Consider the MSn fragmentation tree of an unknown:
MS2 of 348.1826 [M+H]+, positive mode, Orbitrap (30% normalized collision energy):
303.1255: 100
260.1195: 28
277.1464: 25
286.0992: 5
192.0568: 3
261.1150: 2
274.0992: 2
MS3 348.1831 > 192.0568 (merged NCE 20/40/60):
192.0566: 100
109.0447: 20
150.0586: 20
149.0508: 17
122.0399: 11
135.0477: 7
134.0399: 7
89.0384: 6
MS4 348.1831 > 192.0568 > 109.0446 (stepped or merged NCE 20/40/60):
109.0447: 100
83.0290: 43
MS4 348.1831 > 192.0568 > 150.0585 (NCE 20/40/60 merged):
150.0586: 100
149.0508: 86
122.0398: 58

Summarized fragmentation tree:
C17H23FN5O2+ -(C8H16N2O)-> C9H7FN3O+ -(CNO)-> C8H7FN2+
formula	C17H22FN5O2
smiles	CCNC(=O)N1CCC(Cc2n[nH]c(=O)n2-c2ccccc2F)CC1
